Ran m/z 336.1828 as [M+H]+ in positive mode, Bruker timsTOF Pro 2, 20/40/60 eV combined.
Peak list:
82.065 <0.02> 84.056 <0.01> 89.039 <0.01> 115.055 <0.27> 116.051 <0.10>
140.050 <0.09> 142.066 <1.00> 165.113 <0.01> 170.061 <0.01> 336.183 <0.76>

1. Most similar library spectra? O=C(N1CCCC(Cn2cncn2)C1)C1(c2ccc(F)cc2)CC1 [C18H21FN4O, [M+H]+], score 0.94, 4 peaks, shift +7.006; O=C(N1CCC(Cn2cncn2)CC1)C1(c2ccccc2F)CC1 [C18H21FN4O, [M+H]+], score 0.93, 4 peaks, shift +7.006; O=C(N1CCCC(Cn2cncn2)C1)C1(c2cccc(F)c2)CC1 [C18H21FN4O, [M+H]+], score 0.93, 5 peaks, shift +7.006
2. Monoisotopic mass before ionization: 335.1746
3. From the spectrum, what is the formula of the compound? C19H21N5O
4. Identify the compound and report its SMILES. c1(C(=O)N2CCC(c3nncn3C)CC2)cc(C)c2ccccc2n1
